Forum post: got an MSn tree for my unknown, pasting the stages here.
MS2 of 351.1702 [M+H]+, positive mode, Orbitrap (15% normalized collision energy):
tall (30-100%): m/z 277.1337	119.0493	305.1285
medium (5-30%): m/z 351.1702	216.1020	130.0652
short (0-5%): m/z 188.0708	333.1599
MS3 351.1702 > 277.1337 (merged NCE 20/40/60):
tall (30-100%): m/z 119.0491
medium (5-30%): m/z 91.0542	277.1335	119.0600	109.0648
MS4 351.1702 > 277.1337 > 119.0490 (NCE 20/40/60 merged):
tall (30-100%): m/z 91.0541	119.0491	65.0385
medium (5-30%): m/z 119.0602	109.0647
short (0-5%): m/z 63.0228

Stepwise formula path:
C21H23N2O3+ -(C3H6O2)-> C18H17N2O+ -(C10H10N2)-> C8H7O+
Q: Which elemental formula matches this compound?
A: C21H22N2O3
Q: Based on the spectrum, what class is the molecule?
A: Benzoic acids and derivatives
Q: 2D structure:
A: CCOC(=O)C(Cc1c[nH]c2ccccc12)NC(=O)c1ccc(C)cc1
